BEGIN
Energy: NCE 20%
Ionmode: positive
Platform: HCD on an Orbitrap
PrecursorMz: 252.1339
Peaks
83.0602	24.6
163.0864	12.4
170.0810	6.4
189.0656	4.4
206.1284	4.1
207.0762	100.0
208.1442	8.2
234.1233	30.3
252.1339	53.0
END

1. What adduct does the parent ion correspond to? [M+H]+
2. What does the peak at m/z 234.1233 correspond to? C12H16N3O2+
3. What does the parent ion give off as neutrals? H2O (water) to 234.1233; CO2 (carbon dioxide) to 208.1442; C2H7N (dimethylamine or ethylamine) to 207.0762
4. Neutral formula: C12H17N3O3
5. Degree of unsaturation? 6
6. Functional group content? carboxylic acid; lactam; imidazole
7. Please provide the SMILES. CCN1C(=O)CCC(C(=O)O)C1c1nccn1C
